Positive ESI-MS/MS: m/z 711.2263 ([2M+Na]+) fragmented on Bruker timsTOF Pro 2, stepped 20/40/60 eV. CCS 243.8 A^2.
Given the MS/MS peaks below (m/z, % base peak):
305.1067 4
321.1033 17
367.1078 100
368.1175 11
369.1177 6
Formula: C15H18F2N2O5
Precursor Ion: C30H36F4N4NaO10+
